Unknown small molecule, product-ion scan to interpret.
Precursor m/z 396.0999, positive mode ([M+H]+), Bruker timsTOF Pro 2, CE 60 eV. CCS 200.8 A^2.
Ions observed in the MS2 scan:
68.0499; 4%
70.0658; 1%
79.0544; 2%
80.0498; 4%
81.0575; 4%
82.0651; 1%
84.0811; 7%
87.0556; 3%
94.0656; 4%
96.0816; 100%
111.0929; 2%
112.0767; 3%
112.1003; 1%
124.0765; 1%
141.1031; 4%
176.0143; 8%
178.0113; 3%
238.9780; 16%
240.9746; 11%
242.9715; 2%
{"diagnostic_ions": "84.0811 = tetrahydropyridinium (piperidine type)", "formula": "C17H19Cl2N5O2", "rdbe": "10", "smiles": "Clc1cc(-n2ccc(C(=O)NC3CCCN(CC(N)=O)C3)n2)ccc1Cl", "name": "N-[1-(carbamoylmethyl)piperidin-3-yl]-1-(3,4-dichlorophenyl)-1H-pyrazole-3-carboxamide"}
